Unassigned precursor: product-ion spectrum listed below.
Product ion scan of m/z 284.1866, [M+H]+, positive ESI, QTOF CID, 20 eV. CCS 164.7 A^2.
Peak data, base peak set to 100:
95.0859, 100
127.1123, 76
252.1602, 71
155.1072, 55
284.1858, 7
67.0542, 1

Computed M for [M+H]+: 284.1866 - 1.0073 = 283.1793
With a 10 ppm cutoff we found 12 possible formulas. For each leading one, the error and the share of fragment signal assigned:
C8H25N7O2S +1.0 ppm, 67%
C15H25NO4 +3.4 ppm, 100%
C13H27F2NOS +4.2 ppm, 48%
C13H22FN5O -5.4 ppm, 58%
C9H26N5O3P +7.1 ppm, 48%
Consensus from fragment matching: C15H25NO4 (+3.4 ppm error, RDBE 4).
How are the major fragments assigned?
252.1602 C14H22NO3+, loss of methanol (CH4O)
155.1072 C9H15O2+, loss of C6H11NO2
127.1123 C8H15O+, loss of C7H11NO3
95.0859 C7H11+, loss of C8H15NO4
On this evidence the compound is 1-[1-(2-methoxyethyl)cyclopentanecarbonyl]piperidine-4-carboxylic acid (C15H25NO4), SMILES C1CC(C(=O)O)CCN1C(=O)C1(CCOC)CCCC1.
